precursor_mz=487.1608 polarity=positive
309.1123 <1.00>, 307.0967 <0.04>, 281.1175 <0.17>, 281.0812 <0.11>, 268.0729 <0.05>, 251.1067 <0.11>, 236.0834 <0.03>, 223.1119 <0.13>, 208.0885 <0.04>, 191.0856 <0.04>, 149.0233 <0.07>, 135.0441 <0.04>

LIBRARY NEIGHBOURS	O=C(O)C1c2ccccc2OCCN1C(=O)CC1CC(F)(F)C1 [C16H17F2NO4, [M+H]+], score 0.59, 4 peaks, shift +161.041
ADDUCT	[M+H-H2O]+
CANDIDATE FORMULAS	C25H28O11 (+1.8 ppm), C21H28Cl2F2N6O2 (+4.4 ppm), C20H34F2O8S2 (-4.4 ppm), C21H25ClF4N6O2 (-4.5 ppm), C22H32O11S (-4.8 ppm); 217 CHNOPSFCl formulas within 5 ppm
FORMULA	C25H28O11
RDBE	12
NP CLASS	Shikimates and Phenylpropanoids / Lignans / Neolignans
SMILES	COc1cc(C(O)CCOC2OC(CO)C(O)C(O)C2O)cc2cc(-c3ccc4c(c3)OCO4)oc12
INSTRUMENT	Orbitrap ID-X
COLLISION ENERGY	merged NCE 15/20/60
